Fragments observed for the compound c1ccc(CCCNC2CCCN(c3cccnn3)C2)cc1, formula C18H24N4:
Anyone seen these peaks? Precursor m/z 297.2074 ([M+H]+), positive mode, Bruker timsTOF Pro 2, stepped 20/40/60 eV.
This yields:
Mass	relative abundance
162.103	100
297.208	49
134.072	24
108.056	23
120.056	14
81.045	4
107.061	4
133.064	2
